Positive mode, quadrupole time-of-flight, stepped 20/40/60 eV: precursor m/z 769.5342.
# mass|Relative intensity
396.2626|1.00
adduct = [2M+Na]+
formula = C22H35N3O2
fragments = 396.2626 C22H35N3NaO2+
rdbe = 7
